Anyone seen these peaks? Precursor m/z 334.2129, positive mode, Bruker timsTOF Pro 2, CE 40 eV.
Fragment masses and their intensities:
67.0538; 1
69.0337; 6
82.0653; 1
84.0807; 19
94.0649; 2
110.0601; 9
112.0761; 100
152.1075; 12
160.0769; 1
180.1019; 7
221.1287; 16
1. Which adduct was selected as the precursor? [M+H]+
2. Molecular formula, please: C18H27N3O3
3. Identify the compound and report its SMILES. O=C(NCC(c1ccco1)N(C)C)C1CCN(C(=O)C2CC2)CC1
